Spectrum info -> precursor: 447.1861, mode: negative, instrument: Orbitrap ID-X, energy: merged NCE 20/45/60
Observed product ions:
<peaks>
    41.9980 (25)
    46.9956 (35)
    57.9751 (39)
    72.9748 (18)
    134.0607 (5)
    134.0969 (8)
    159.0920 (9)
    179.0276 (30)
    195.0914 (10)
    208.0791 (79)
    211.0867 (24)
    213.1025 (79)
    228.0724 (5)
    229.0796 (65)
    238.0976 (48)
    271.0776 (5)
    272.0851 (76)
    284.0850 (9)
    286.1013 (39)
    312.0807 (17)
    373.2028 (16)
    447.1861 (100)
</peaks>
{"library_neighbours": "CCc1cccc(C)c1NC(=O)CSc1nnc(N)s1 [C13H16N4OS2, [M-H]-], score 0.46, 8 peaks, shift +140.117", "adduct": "[M-H]-", "candidate_formulas": "C25H28N4O2S (+0.2 ppm), C17H36Cl2FN4O2P (-0.7 ppm), C15H32ClF2N6O3P (+0.8 ppm), C17H38ClN2O5PS (+1.4 ppm); 95 CHNOPSFCl formulas within 5 ppm", "formula": "C25H28N4O2S", "precursor_ion": "C25H27N4O2S-", "smiles": "Cc1cc(C)c(NC(=O)CSc2nc(=O)n(Cc3ccncc3)c3c2CCCC3)c(C)c1"}
